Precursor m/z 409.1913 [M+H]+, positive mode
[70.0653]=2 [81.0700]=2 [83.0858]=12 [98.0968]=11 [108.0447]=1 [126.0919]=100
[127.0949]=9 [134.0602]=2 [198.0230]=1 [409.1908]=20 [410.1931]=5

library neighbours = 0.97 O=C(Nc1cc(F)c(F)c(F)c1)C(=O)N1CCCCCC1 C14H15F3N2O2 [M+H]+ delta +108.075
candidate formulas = C15H31ClF2N2O6 (+0.4 ppm), C12H28N10O2S2 (+0.5 ppm), C19H34ClFN2S2 (+1.0 ppm), C20H34Cl2O4 (+1.5 ppm), C19H28N4O4S (+2.2 ppm); 116 CHNOPSFCl formulas within 10 ppm
formula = C19H28N4O4S
precursor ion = C19H29N4O4S+
rdbe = 8
groups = amide, sulfonamide, urea, benzene ring, piperazine
smiles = CC(=O)Nc1ccc(S(=O)(=O)N2CCN(C(=O)N3CCCCCC3)CC2)cc1
instrument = Bruker timsTOF Pro 2
collision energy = 20/40/60 eV combined
ccs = 198.4
